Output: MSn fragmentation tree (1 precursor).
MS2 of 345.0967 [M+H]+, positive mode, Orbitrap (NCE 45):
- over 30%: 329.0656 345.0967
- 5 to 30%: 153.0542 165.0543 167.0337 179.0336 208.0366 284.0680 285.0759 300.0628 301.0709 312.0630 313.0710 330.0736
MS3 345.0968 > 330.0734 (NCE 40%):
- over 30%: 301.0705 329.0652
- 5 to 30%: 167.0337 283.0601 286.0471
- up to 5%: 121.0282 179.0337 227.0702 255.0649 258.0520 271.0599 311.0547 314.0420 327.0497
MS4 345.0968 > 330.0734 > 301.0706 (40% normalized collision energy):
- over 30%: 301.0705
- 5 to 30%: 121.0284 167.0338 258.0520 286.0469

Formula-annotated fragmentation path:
C18H17O7+ -(CH3)-> C17H14O7+ -(CHO)-> C16H13O6+
formula	C18H16O7
name	Quercetin 3',4',7-trimethyl ether
smiles	COc1cc(O)c2c(=O)c(O)c(-c3ccc(OC)c(OC)c3)oc2c1
